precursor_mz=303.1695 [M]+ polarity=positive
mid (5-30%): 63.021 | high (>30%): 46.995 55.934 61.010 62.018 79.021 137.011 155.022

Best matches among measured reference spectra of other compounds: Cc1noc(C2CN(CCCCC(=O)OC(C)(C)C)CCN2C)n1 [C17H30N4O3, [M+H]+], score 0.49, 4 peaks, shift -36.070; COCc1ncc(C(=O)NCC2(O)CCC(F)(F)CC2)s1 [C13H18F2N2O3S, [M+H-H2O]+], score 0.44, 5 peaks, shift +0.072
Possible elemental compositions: C10H24F3N5S (-1.3 ppm), C15H21N5O2 (+1.7 ppm), C12H22FN5O3 (-2.0 ppm), C13H26N3O3P (-3.7 ppm), C12H25ClF3N3 (+3.8 ppm); 9 CHNOPSFCl formulas within 5 ppm
Identify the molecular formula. C15H21N5O2
Best-matching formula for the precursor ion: C15H21N5O2+
Which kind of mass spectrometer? Orbitrap ID-X
Collision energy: 60% (normalized)
